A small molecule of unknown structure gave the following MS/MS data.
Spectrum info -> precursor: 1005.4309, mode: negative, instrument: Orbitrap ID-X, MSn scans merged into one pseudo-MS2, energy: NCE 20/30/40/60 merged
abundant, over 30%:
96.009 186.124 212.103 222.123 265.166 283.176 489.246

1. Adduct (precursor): [M-H]-
2. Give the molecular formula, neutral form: C43H66N12O12S2
3. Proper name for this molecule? oxystin
4. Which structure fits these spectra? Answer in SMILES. CCC(C)C1NC(=O)C(Cc2ccc(O)cc2)NC(=O)C(N)CSSCC(C(=O)N2CCCC2C(=O)NC(CC(C)C)C(=O)NCC(N)=O)NC(=O)C(CC(N)=O)NC(=O)C(CCC(N)=O)NC1=O
